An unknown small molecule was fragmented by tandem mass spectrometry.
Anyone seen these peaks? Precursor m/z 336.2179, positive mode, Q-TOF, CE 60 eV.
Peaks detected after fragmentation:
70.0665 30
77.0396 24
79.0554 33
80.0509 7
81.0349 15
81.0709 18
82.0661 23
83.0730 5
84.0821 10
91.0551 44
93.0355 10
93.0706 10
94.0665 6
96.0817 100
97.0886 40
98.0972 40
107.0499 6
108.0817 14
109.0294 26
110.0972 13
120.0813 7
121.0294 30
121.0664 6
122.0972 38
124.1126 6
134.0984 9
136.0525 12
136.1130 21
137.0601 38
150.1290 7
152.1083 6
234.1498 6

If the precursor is [M+H]+, then M = 336.2179 - 1.0073 = 335.2106 Da.
Filtering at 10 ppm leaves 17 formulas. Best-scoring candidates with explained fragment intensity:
C20H25N5 -1.1 ppm, 78%
C19H29NO4 +2.9 ppm, 100%
C17H26FN5O -4.5 ppm, 92%
C19H30ClN3 -6.6 ppm, 80%
C20H30FNS +6.9 ppm, 77%
C19H29NO4 accounts for m/z 121.0294 as C7H5O2+, something the runner-up C17H26FN5O cannot do.
C19H29NO4 (+2.9 ppm, RDBE 6) gives the best fit to the product ions.
Key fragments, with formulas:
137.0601 C8H9O2+, loss of C11H21NO2
122.0972 C8H12N+, loss of C11H18O4
98.0972 C6H12N+, loss of C13H18O4
96.0817 C6H10N+, loss of C13H20O4
91.0551 C7H7+, loss of C12H23NO4
79.0554 C6H7+, loss of C13H23NO4
70.0665 C4H8N+, loss of C15H22O4; pyrrolinium (proline/pyrrolidine immonium)
Portions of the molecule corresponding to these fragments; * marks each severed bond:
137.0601 *Oc1ccccc1OCC
98.0972 *CCN1CCCC1*
96.0817 *CCN1CCCC1*
79.0554 *c1ccccc1*
Compound: CCOc1ccccc1OCCN1CCCC1C1COCCC1O; Formula: C19H29NO4
